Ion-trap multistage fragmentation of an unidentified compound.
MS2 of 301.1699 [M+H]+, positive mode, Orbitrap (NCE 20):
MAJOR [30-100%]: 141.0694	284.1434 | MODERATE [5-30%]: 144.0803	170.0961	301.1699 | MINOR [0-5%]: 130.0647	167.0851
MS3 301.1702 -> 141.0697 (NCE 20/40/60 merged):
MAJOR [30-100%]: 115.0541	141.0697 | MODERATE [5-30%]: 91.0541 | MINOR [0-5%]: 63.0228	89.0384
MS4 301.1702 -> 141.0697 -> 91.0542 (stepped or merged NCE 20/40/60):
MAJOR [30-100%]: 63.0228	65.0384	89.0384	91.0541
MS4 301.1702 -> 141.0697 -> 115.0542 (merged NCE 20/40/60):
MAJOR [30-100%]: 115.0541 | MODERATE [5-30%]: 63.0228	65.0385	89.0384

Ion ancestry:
C21H21N2+ -(C10H12N2)-> C11H9+ -(C4H2)-> C7H7+
C21H21N2+ -(C10H12N2)-> C11H9+ -(C2H2)-> C9H7+
What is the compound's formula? C21H20N2. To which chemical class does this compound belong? Naphthalenes. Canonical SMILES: c1ccc2c(CNCCc3c[nH]c4ccccc34)cccc2c1.
